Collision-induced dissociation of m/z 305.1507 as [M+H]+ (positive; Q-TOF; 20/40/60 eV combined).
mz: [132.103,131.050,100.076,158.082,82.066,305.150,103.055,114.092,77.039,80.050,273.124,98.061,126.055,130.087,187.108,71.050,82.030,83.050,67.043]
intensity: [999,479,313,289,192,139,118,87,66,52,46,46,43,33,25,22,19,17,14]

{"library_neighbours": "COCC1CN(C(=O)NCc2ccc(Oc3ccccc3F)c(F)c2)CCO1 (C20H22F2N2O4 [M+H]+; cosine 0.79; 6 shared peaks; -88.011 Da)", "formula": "C16H20N2O4", "fragments": "158.082 C7H12NO3+; 132.103 C6H14NO2+; 131.050 C9H7O+; 114.092 C6H12NO+; 103.055 C8H7+; 100.076 C5H10NO+; 82.066 C5H8N+; 77.039 C6H5+", "diagnostic_ions": "77.039 = phenyl", "groups": "alcohol; methoxy; urea; benzene ring; pyrrolidine; furan", "smiles": "COCC1CC(O)CN1C(=O)NCc1coc2ccccc12"}
